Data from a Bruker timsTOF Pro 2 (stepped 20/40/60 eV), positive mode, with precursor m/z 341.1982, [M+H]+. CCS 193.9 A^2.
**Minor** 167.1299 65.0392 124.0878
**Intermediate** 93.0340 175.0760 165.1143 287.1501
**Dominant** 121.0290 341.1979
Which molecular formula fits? C19H24N4O2. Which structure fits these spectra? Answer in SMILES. CC(C)c1nnc2n1CCN(C(=O)c1ccc(OCC3CC3)cc1)C2.
